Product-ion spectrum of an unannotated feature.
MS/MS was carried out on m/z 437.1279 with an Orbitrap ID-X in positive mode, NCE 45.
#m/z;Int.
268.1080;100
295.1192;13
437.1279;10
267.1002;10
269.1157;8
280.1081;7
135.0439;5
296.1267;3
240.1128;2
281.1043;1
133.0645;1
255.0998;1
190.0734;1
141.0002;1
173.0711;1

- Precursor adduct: [M+H]+
- Molecular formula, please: C22H20N4O4S
- Index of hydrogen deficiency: 15
- Proposed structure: COc1ccc(-c2cc3nc4c(c(=O)n3[nH]2)CN(S(=O)(=O)c2ccccc2)CC4)cc1
